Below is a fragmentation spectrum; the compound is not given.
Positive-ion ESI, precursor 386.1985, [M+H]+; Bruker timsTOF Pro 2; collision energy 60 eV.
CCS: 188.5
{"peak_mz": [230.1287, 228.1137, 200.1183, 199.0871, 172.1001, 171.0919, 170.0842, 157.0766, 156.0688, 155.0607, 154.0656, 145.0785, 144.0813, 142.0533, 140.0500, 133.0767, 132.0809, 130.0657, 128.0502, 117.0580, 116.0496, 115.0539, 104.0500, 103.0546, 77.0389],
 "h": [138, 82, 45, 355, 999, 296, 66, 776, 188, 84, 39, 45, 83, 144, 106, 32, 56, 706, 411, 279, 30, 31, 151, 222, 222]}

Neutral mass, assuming [M+H]+: 386.1985 - 1.0073 = 385.1912 Da.
Candidates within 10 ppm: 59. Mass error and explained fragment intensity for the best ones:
C20H24FN5O2 -0.5 ppm, 100%
C21H28N3O2P -1.8 ppm, 100%
C22H28ClN3O -2.2 ppm, 100%
C23H23N5O +2.5 ppm, 99%
Candidates C23H23N5O and C20H24FN5O2 explain the spectrum equally; C23H23N5O is correct (+2.5 ppm, RDBE 15).
Explained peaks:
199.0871 C12H11N2O+, loss of C11H13N3
172.1001 C11H12N2+, loss of C12H12N3O
157.0766 C10H9N2+, loss of C13H15N3O
130.0657 C9H8N+, loss of C14H16N4O
128.0502 C9H6N+, loss of C14H18N4O
Give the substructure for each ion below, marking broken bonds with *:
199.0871 *C(=O)c1ccc(-n2nc(C)cc2C)cc1
172.1001 *c1ccc(-n2nc(C)cc2C)cc1
157.0766 *Cc1cnn(-c2ccccc2)c1
The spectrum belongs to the C23H23N5O compound Cc1cc(C)n(-c2ccc(C(=O)N(C)Cc3cnn(-c4ccccc4)c3)cc2)n1.
